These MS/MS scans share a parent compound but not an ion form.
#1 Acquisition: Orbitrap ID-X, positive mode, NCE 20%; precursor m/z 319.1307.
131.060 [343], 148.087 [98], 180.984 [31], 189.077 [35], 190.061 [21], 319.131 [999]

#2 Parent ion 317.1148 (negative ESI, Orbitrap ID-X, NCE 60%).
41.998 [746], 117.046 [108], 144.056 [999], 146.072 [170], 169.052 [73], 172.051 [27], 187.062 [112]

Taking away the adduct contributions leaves 318.1234 from 319.1307 as [M+H]+, 318.1221 from 317.1148 as [M-H]-.
1. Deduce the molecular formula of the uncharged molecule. C17H14N6O
2. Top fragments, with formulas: from the [M+H]+ precursor, 189.077 C9H9N4O+, 148.087 C8H10N3+, 131.060 C8H7N2+
3. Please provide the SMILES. c12ccccc1[nH]c(CNC(=O)c1cc(-c3ccncc3)n[nH]1)n2
